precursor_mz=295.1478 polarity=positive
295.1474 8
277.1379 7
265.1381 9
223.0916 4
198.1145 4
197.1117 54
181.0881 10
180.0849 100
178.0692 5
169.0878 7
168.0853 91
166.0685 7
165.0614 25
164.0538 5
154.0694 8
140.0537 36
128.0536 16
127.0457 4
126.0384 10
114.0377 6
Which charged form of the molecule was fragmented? [M+H]+. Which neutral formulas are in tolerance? C15H22N2O2S (+1.1 ppm), C23H18 (-1.1 ppm), C12H23FN2O3S (-2.8 ppm), C20H19FO (-5.0 ppm); 25 CHNOPSFCl formulas within 10 ppm. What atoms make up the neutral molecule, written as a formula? C15H22N2O2S. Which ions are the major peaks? 197.1117 C10H17N2S+; 180.0849 C10H14NS+; 168.0853 C9H14NS+; 165.0614 C9H11NS+; 140.0537 C7H10NS+. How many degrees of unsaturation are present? 6. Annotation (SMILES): Cc1nc(C2CCCN(C(=O)C3CCOC3)C2)sc1C. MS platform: Bruker timsTOF Pro 2. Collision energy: 40 eV. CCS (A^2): 163.7.
